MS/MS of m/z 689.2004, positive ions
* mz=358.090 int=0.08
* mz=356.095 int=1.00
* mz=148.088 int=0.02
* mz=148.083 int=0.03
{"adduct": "[2M+Na]+", "formula": "C15H16FN5OS", "precursor_ion": "C30H32F2N10NaO2S2+", "rdbe": "10", "groups": "urea, benzene ring, pyrazole, thiazole, aryl fluoride", "smiles": "Cc1cc2sc(NC(=O)NCCc3ccn(C)n3)nc2cc1F", "instrument": "Bruker timsTOF Pro 2", "collision_energy": "20 eV", "ccs": "261.0"}
